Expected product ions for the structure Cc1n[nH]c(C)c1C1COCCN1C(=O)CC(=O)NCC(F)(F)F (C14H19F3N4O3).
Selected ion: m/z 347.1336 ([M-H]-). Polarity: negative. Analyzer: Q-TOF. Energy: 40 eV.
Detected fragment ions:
>30% at m/z 122.022 [C4H3F3N-],137.072 [C7H9N2O-].
5-30% at m/z 68.996 [CF3-],96.045 [C5H6NO-],102.016 [C4H2F2N-],120.026 [C4H4F2NO-],136.064 [C7H8N2O-],150.104 [C8H12N3-].
<5% at m/z 80.014 [C4H2NO-],95.061 [C5H7N2-],100.020,105.994,107.062 [C6H7N2-],126.000 [C5HFNO2-],140.033 [C4H5F3NO-],146.006 [C5H2F2NO2-],166.012 [C5H3F3NO2-],180.115.
